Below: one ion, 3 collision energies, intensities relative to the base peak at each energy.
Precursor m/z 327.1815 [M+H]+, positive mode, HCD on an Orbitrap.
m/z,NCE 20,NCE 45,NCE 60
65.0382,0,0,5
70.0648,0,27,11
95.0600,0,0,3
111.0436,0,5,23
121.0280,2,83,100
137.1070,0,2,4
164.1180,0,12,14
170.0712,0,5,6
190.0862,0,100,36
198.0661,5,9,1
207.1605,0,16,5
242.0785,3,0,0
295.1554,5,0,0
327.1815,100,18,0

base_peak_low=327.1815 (C18H23N4O2+); base_peak_high=121.0280 (C7H5O2+)
Question: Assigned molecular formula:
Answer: C18H22N4O2
Question: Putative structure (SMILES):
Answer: CC(C)c1nccc(N2CCN(C(=O)c3cccc(O)c3)CC2)n1
